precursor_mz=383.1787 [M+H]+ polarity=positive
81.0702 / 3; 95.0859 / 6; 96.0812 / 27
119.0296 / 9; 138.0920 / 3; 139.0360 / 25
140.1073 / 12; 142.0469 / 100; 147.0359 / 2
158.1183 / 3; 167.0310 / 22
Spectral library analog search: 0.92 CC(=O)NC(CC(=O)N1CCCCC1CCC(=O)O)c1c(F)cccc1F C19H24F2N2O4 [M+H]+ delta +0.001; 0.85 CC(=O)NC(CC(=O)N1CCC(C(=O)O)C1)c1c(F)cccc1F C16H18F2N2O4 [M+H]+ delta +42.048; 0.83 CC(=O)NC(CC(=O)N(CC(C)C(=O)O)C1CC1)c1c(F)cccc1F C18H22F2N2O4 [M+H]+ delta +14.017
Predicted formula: C19H24F2N2O4
Ion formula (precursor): C19H25F2N2O4+
2D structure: CC(=O)NC(CC(=O)N1CCCC(CCC(=O)O)C1)c1c(F)cccc1F
Which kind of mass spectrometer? Bruker timsTOF Pro 2
Energy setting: 60 eV
Collision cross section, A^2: 184.2
